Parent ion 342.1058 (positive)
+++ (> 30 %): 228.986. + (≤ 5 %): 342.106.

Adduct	[M+H]+
Formula	C16H24BrNO2
Fragments	228.986 C9H10BrO2+
Name	N-(5-bromo-2,4-dimethoxybenzyl)cycloheptanamine
Smiles	COc1cc(OC)c(CNC2CCCCCC2)cc1Br
Instrument	Orbitrap ID-X
Collision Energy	NCE 15
